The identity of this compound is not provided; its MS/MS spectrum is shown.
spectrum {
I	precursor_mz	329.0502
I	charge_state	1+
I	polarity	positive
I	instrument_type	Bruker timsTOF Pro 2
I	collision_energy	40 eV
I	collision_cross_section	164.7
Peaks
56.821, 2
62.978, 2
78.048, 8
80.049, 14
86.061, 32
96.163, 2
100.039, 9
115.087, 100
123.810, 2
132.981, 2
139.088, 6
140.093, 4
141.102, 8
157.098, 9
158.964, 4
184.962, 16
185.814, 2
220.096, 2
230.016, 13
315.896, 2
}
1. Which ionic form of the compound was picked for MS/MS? [M+H]+
2. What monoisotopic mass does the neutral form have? 328.0423
3. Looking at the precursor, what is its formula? C13H18BrN2O3+
4. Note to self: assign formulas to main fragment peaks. 184.962 C7H6BrO+; 115.087 C5H11N2O+; 86.061 C4H8NO+
5. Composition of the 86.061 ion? C4H8NO+
6. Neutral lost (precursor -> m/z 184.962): C6H12N2O2
7. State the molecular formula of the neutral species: C13H17BrN2O3
8. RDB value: 6
9. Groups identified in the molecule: amide; benzene ring; aryl bromide
10. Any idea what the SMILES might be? CC(=O)NCC(=O)NCC(C)Oc1ccccc1Br
11. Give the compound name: N-[2-(2-bromophenoxy)propyl]-2-acetamidoacetamide
